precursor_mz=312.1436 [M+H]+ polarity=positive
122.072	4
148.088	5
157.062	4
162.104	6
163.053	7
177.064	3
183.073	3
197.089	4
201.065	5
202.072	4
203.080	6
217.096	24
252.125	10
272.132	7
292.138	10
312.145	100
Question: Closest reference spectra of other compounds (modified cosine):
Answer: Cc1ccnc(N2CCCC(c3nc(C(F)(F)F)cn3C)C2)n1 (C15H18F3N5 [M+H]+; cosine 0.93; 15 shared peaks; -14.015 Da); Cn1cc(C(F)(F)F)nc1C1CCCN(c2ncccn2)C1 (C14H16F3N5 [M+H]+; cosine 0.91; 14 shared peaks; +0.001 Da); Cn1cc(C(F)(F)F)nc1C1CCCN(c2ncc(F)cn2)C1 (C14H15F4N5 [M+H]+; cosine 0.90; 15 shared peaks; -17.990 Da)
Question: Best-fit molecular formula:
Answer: C14H16F3N5
Question: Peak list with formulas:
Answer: 292.138 C14H16F2N5+; 272.132 C14H15FN5+; 252.125 C14H14N5+; 217.096 C10H12F3N2+; 203.080 C9H10F3N2+
Question: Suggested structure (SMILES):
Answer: Cn1cc(C(F)(F)F)nc1C1CCCN(c2cnccn2)C1
Question: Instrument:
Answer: Bruker timsTOF Pro 2
Question: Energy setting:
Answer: 20/40/60 eV combined
Question: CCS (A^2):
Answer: 161.2
